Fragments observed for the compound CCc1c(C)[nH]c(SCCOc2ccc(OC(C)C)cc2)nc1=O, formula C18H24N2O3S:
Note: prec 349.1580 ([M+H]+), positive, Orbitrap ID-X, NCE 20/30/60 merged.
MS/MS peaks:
(42.034 0.02) | (67.054 0.06) | (69.070 0.04) | (70.065 0.02) | (81.070 0.07)
(86.006 0.03) | (95.049 0.02) | (103.032 0.07) | (109.028 0.07) | (112.076 0.06)
(137.060 0.03) | (137.071 0.03) | (138.091 0.06) | (154.032 0.05) | (171.059 0.03)
(181.043 0.04) | (182.051 0.03) | (197.074 1.00) | (307.111 0.04) | (349.157 0.41)
